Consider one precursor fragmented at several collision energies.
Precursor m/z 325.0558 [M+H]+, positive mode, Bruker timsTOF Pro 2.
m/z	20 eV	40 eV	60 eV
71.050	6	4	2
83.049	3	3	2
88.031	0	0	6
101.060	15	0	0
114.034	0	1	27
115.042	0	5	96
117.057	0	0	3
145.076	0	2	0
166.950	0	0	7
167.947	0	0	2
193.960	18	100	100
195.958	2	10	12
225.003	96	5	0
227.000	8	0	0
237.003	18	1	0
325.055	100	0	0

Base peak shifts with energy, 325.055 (C14H18BrN2O2+) first, then 193.960 (C8H5BrN+) at the top of the ramp.
FORMULA	C14H17BrN2O2
SMILES	CN(Cc1cc(C#N)ccc1Br)C1(CO)CCOC1
